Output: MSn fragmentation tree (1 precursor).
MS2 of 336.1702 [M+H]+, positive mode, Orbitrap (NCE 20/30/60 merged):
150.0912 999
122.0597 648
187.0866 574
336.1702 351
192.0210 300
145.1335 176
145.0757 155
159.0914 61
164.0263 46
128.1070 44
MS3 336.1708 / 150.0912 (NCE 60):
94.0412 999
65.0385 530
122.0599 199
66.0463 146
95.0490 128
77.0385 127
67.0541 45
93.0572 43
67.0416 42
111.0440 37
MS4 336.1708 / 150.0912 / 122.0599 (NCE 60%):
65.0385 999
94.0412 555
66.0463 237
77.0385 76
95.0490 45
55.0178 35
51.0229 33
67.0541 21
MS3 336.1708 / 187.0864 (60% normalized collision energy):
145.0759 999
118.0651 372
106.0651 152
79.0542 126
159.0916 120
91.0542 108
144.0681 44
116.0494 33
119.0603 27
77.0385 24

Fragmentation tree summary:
C20H22N3O2+, minus C11H10N2O gives C9H12NO+, minus C2H4 gives C7H8NO+
C20H22N3O2+, minus C9H11NO gives C11H11N2O+
Which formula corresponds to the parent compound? C20H21N3O2. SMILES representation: CCOc1ccc(N2CC(c3nc4ccc(C)cc4[nH]3)CC2=O)cc1.
